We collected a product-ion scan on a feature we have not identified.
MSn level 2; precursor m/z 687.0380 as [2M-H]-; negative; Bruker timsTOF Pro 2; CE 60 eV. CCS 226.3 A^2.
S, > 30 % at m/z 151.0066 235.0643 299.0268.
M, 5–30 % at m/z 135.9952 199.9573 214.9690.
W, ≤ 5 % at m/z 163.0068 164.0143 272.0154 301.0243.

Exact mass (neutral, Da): 344.0234
Looking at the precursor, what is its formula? C26H25Cl2N4O10S2-
Annotate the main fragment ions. 272.0154 C11H11ClNO3S-, 199.9573 C7H3ClNO2S-, 135.9952 C7H3ClN-
Q: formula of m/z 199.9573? C7H3ClNO2S-
Determine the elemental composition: C13H13ClN2O5S
Unsaturation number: 8
Substructure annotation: carboxylic acid, methoxy, nitrile, sulfonamide, benzene ring, pyrrolidine, aryl chloride
Top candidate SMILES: C(=O)(O)C1(OC)CCN(S(=O)(=O)c2cc(Cl)ccc2C#N)C1
Name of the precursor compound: 1-(5-chloro-2-cyanobenzenesulfonyl)-3-methoxypyrrolidine-3-carboxylic acid
